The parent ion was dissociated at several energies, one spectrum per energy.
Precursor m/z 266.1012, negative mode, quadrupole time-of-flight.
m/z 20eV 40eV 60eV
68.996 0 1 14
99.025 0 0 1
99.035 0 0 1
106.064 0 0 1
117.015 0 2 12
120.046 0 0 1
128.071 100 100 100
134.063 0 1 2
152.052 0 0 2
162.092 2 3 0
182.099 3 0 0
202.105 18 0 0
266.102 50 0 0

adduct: [M-H]-
fragments: 202.105 C10H14F2NO-; 128.071 C6H10NO2-; 68.996 CF3-
formula: C11H16F3NO3
smiles: CC(CC(=O)N1CCCCC1C(=O)O)C(F)(F)F
